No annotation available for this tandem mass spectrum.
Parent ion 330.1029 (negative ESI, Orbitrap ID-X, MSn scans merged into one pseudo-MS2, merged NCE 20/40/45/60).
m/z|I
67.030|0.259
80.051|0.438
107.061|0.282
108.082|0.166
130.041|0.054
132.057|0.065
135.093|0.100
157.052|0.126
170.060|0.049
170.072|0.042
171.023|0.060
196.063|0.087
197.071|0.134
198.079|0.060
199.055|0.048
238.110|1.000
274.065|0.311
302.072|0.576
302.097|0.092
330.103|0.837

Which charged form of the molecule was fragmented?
[M-H]-
What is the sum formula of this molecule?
C15H17N5O2S
Which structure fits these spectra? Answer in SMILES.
O=S(=O)(Nc1cccc2cn[nH]c12)c1ccnn1CC1CCC1
